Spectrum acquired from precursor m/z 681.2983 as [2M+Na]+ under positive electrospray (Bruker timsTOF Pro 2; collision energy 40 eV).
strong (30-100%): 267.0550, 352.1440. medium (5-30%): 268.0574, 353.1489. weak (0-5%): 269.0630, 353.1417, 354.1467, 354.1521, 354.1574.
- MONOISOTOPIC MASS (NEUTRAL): 329.1540
- Neutral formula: C18H20FN3O2
